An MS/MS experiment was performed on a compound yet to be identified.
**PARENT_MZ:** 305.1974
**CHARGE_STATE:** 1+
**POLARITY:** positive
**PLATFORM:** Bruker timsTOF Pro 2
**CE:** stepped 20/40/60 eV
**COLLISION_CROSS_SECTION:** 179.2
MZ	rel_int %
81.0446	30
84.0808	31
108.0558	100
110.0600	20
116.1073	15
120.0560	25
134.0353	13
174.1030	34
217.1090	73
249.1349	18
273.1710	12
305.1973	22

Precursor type [M+H-H2O]+; M(neutral) = 305.1974 + 17.0033 = 322.2007 Da.
18 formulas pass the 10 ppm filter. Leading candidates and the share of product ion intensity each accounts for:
C16H26N4O3 +0.6 ppm, 100%
C9H26N10OS -1.5 ppm, 48%
C10H27N8O2P +3.8 ppm, 76%
C9H23FN10O2 +5.4 ppm, 82%
C12H22N10O +8.9 ppm, 60%
Best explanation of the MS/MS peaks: C16H26N4O3 (+0.6 ppm, RDBE 6).
The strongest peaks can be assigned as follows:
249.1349 C12H17N4O2+, loss of butene (C4H8)
217.1090 C11H13N4O+, loss of C5H12O
174.1030 C10H12N3+, loss of C6H13NO2
110.0600 C6H8NO+, loss of C10H17N3O
108.0558 C5H6N3+, loss of C11H19NO2
84.0808 C5H10N+, loss of C11H15N3O2
81.0446 C4H5N2+, loss of C12H20N2O2
Fragment-to-structure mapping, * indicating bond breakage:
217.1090 *CNC(=O)Nc1cc(C#N)cn1C(C)(C)C
108.0558 *Nc1cc(C#N)cn1*
Assigned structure COCCC(C)(O)CNC(=O)Nc1cc(C#N)cn1C(C)(C)C; molecular formula C16H26N4O3.
